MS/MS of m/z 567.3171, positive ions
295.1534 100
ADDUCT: [2M+Na]+
FORMULA: C15H20N4O
PRECURSOR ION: C30H40N8NaO2+
INSTRUMENT: Bruker timsTOF Pro 2
COLLISION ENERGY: 40 eV
CCS: 241.5
